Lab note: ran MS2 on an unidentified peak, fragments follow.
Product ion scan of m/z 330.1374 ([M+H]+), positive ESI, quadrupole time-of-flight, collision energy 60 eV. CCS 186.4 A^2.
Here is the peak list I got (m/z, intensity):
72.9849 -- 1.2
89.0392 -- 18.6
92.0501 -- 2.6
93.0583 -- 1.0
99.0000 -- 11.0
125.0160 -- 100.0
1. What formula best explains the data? C18H20ClN3O
2. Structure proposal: Cc1cnccc1C(=O)N1CCN(Cc2ccc(Cl)cc2)CC1
